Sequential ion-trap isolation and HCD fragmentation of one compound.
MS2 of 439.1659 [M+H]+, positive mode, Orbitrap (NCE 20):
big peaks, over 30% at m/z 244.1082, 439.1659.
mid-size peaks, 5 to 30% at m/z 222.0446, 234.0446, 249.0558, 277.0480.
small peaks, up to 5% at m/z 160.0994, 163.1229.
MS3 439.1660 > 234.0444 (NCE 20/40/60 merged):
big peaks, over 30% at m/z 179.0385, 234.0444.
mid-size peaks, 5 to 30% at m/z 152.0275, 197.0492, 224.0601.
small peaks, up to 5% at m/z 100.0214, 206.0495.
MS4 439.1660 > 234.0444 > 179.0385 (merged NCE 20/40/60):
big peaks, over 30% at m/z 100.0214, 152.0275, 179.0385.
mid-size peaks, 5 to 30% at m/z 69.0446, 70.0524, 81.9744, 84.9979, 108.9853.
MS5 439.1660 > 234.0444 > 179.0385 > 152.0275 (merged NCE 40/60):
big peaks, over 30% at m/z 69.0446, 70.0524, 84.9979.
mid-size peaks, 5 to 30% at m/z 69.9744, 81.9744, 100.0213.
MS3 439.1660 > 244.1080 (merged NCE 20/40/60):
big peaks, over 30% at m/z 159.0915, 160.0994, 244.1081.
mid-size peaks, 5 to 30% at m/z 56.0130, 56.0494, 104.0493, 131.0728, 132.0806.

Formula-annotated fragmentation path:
C20H23N8O2S+ -(C11H15N3O)-> C9H8N5OS+ -(C2HNO)-> C7H7N4S+ -(CHN)-> C6H6N3S+
Question: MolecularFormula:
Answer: C20H22N8O2S
Question: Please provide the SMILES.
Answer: CN(C)c1nc2ncn3c(=O)n(CC(=O)N4CCN(c5ccccc5)CC4)nc3c2s1
